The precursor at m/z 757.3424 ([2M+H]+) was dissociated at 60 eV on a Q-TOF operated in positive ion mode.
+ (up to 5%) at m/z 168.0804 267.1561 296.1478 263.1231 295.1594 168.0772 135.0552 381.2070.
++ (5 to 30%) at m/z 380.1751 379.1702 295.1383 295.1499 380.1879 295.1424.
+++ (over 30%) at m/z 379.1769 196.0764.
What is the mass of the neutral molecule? 378.1692. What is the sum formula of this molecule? C21H22N4O3. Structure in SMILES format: COC1CC(c2nnc(C)o2)N(C(=O)c2cc(C3CC3)nc3ccccc23)C1.
